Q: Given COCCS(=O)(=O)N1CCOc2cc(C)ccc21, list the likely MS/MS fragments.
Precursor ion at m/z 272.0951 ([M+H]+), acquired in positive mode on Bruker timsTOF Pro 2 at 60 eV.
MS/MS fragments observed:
77.0394 0.22 (C6H5+) / 79.0550 0.21 (C6H7+) / 91.0541 0.07 (C7H7+) / 92.0498 0.08 (C6H6N+) / 106.0661 0.10 (C7H8N+) / 107.0496 0.28 (C7H7O+) / 120.0447 0.09 (C7H6NO+) / 120.0813 0.10 (C8H10N+) / 133.0538 0.07 (C8H7NO+) / 134.0605 1.00 (C8H8NO+) / 148.0764 0.24 (C9H10NO+) / 149.0837 0.11 (C9H11NO+)
